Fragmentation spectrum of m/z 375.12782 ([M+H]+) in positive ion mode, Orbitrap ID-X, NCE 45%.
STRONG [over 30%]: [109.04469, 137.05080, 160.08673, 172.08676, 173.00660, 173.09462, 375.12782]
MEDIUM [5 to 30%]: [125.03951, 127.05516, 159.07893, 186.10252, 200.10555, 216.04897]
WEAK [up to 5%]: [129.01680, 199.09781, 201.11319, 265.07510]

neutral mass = 374.1213
precursor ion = C18H20FN4O2S+
fragments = 173.09462 C10H11N3+; 173.00660 C7H6FO2S+; 172.08676 C10H10N3+; 160.08673 C9H10N3+; 109.04469 C7H6F+
diagnostic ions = 109.04469 = fluorobenzyl
formula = C18H19FN4O2S
rdbe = 11
groups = sulfonamide, benzene ring, pyridine, pyrazole, aryl fluoride
smiles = S(=O)(=O)(NCCn1nc(-c2cccnc2)cc1C)c1ccc(F)cc1C
